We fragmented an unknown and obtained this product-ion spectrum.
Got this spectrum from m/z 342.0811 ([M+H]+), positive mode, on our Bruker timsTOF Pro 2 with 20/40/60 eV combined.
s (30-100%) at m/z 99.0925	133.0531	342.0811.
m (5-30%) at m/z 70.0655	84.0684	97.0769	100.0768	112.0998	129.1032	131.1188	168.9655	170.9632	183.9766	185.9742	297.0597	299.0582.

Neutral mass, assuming [M+H]+: 342.0811 - 1.0073 = 341.0738 Da.
Elemental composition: C14H20BrN3O2, -0.2 ppm, RDBE 6.
Sub-formulas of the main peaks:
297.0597 C13H18BrN2O+, loss of formamide (or NH3 + CO) (CH3NO)
183.9766 C7H7BrN+, loss of C7H14N2O2
168.9655 C7H6Br+, loss of C7H15N3O2
133.0531 C8H7NO+, loss of C6H14BrN2O
131.1188 C6H15N2O+, loss of C8H6BrNO
129.1032 C6H13N2O+, loss of C8H8BrNO
99.0925 C5H11N2+, loss of C9H10BrNO2
Q: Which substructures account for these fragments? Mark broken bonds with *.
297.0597 *C(c1ccc(Br)cc1)N1CCN(CCO)CC1
168.9655 *C(*)c1ccc(Br)cc1
133.0531 *c1ccc(C(*)C(N)=O)cc1
131.1188 *N1CCN(CCO)CC1
Hence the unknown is c1cc(Br)ccc1C(C(N)=O)N1CCN(CCO)CC1, corresponding to C14H20BrN3O2.
